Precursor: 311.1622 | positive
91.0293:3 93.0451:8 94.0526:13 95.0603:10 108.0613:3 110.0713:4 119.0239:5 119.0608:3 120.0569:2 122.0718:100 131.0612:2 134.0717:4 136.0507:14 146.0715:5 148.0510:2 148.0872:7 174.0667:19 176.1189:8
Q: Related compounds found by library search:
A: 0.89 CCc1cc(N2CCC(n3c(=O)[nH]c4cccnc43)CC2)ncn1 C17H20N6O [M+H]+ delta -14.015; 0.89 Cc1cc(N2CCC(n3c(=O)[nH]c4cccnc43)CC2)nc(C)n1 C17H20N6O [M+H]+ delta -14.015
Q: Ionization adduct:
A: [M+H]+
Q: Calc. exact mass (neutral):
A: 310.1542
Q: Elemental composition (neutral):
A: C16H18N6O
Q: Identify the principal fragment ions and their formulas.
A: 174.0667 C9H8N3O+; 136.0507 C6H6N3O+; 122.0718 C6H8N3+
Q: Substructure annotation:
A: pyridine; piperidine; imidazole; pyrimidine
Q: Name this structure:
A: 3-[1-(6-methylpyrimidin-4-yl)piperidin-4-yl]-1H,2H,3H-imidazo[4,5-b]pyridin-2-one
Q: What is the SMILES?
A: Cc1cc(N2CCC(n3c(=O)[nH]c4cccnc43)CC2)ncn1
Q: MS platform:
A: Bruker timsTOF Pro 2
Q: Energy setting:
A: 60 eV
Q: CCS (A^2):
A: 176.9
